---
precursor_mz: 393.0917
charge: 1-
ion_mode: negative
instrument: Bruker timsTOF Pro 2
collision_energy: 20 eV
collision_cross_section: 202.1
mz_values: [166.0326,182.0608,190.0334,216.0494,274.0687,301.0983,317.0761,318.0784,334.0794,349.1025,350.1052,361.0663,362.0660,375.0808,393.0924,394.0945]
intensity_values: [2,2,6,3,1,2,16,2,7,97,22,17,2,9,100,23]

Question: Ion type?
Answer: [M-H]-
Question: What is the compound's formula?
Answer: C21H18N2O4S
Question: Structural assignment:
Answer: COc1ccccc1-c1nc(C(=O)N2Cc3ccccc3CC2C(=O)O)cs1
